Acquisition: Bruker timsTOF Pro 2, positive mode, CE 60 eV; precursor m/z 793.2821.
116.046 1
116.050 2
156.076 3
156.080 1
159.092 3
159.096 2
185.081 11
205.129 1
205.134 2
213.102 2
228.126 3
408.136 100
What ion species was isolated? [2M+Na]+
State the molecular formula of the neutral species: C20H23N3O3S
Structure, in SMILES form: CCN(C(=O)CN(C)S(=O)(=O)Cc1ccc(C#N)cc1)c1ccccc1C
